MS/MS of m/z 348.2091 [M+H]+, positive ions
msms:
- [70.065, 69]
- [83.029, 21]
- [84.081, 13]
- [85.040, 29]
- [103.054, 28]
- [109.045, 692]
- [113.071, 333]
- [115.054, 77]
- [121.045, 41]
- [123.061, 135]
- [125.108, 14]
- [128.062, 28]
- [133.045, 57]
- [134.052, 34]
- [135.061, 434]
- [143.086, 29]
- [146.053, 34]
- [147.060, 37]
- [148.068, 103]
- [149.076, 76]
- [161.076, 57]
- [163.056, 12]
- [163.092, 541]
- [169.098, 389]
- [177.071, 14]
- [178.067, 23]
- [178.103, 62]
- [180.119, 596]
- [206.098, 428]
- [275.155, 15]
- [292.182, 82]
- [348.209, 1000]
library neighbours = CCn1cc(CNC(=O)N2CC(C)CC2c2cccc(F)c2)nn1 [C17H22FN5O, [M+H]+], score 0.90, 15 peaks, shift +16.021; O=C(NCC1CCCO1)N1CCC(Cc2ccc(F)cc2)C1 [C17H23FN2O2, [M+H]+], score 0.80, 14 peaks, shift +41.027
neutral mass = 347.2009
formula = C19H26FN3O2
fragments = 206.098 C12H13FNO+, 180.119 C11H15FN+, 169.098 C8H13N2O2+, 163.092 C11H12F+, 135.061 C9H8F+, 123.061 C8H8F+, 113.071 C5H9N2O+, 109.045 C7H6F+
diagnostic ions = 109.045 = fluorobenzyl
rdbe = 8
smiles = CCC(=O)N1CCC(NC(=O)N2CCC(c3cccc(F)c3)CC2)C1
instrument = Bruker timsTOF Pro 2
collision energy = stepped 20/40/60 eV
ccs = 189.3
